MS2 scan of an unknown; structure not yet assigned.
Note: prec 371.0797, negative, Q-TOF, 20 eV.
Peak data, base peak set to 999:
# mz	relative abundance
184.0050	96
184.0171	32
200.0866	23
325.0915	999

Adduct [M-H]- -> M = 371.0797 + 1.0073 = 372.0870 Da
Accurate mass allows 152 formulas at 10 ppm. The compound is C15H15F3N4O2S (+0.5 ppm, 9 rings plus double bonds).
Identify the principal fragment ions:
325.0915 C14H12F3N4O2-, loss of CH2S
184.0050 C5H5F3NOS-, loss of C10H9N3O
Substructures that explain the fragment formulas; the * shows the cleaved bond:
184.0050 *SCC(*)C(=O)NCC(F)(F)F
The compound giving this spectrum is 3-{7-methylimidazo[1,2-a]pyridine-2-carbonyl}-N-(2,2,2-trifluoroethyl)-1,3-thiazolidine-4-carboxamide, C15H15F3N4O2S, SMILES C1SCN(C(=O)c2cn3ccc(C)cc3n2)C1C(=O)NCC(F)(F)F.
Stereochemistry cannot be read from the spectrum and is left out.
